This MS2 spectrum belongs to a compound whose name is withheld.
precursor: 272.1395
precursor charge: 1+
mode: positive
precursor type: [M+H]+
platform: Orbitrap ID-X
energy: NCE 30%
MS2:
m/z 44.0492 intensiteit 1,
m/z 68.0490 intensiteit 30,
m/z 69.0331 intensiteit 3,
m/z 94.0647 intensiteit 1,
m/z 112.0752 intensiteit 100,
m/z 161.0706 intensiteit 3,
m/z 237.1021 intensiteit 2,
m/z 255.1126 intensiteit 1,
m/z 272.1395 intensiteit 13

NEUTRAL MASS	271.1321
PRECURSOR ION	C15H18N3O2+
FRAGMENTS	112.0752 C6H10NO+, 69.0331 C4H5O+, 68.0490 C4H6N+
FORMULA	C15H17N3O2
RDBE	9
GROUPS	amide; secondary amine; benzene ring; pyrrolidine
SMILES	O=C(CC1CCNC1)Nc1cccc(-c2cnco2)c1
